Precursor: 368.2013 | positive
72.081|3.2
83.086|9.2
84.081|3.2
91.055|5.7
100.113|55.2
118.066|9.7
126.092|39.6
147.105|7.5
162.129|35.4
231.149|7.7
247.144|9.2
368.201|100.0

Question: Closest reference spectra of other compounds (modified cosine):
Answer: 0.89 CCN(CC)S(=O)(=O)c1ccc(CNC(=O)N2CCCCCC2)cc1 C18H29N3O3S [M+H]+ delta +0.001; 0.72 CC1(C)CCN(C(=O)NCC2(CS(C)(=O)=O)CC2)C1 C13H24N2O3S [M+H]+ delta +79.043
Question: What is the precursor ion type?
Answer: [M+H]+
Question: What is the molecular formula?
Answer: C18H29N3O3S
Question: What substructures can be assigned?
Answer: sulfonamide; urea; benzene ring; piperidine
Question: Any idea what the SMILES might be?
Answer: CCN(CC)S(=O)(=O)c1ccc(CNC(=O)N2CCC(C)CC2)cc1
Question: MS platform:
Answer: Bruker timsTOF Pro 2
Question: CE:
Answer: 20/40/60 eV combined
Question: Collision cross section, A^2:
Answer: 198.0
